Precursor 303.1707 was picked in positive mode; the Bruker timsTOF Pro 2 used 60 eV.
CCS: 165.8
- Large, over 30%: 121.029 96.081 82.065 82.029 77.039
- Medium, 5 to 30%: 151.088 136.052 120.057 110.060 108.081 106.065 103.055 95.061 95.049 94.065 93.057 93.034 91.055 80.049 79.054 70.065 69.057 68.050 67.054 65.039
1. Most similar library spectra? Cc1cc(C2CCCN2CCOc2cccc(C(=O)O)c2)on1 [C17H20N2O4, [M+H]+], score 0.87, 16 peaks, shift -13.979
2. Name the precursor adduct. [M+H]+
3. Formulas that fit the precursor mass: C17H22N2O3 (+1.3 ppm), C12H25F3N2OS (-1.8 ppm), C12H22F4N2O2 (+5.6 ppm), C14H26N2O3S (-9.9 ppm); 21 CHNOPSFCl formulas within 10 ppm
4. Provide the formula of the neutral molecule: C17H22N2O3
5. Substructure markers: 77.039 = phenyl
6. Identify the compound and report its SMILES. COc1ccccc1OCCN1CCCC1c1cc(C)no1
